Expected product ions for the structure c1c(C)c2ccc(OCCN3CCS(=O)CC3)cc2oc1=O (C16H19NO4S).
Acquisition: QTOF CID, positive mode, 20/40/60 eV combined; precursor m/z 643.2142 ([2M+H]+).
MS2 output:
strong | 322.111 [C16H20NO4S+]
medium | 146.064 [C6H12NOS+], 232.097 [C13H14NO3+], 246.113 [C14H16NO3+]
weak | 116.053 [C5H10NS+], 292.099 [C15H18NO3S+]
CCS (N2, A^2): 230.9
